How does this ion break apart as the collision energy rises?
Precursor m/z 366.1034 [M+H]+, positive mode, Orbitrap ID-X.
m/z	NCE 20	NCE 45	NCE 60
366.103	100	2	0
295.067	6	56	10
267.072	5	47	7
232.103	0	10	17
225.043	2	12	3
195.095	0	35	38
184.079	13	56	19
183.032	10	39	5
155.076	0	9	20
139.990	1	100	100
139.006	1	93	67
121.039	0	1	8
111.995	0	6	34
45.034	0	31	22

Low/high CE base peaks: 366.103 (C17H21ClN3O2S+) / 139.990 (C6H3ClNO+).
Fragment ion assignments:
225.043 C10H10ClN2O2+, 195.095 C10H15N2S+, 184.079 C9H14NOS+, 183.032 C8H8ClN2O+, 155.076 C8H13NS+, 139.990 C6H3ClNO+, 139.006 C6H4ClN2+, 111.995 C5H3ClN+
Neutral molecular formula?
C17H20ClN3O2S
Structure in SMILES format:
CC(C)(C)c1csc(C2CN(C(=O)c3ccncc3Cl)CCO2)n1
